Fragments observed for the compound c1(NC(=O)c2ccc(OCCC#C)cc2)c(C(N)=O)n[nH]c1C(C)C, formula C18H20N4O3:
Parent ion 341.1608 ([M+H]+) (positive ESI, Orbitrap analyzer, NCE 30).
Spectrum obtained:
strong (over 30%): m/z 173.0595
medium (5 to 30%): m/z 121.0280; 159.0549; 196.0714
